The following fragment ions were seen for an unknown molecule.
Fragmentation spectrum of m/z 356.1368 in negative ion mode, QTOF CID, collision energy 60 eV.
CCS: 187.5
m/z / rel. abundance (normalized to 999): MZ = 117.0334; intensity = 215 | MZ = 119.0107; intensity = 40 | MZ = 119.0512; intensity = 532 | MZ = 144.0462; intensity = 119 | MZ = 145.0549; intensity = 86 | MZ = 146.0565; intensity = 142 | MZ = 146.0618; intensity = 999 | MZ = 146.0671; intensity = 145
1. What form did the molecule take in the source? [M+HCOO]-
2. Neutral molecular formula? C16H17N5O2
3. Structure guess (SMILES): C1CCn2c1nnc2CNC(=O)NCc1cc2ccccc2o1
